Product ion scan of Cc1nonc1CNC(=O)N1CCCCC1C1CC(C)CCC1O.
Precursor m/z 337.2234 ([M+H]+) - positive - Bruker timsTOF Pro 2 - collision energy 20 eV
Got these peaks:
dominant (above 30% of base peak): 128.071 / 180.175 [C12H22N+] / 224.165 [C13H22NO2+] / 319.214 [C17H27N4O2+]
intermediate (5-30%): 84.081 [C5H10N+] / 198.186 [C12H24NO+] / 206.154 [C13H20NO+] / 223.119 [C10H15N4O2+] / 337.224 [C17H29N4O3+]
minor (below 5%): 114.066 [C4H8N3O+] / 163.148 [C12H19+] / 262.191
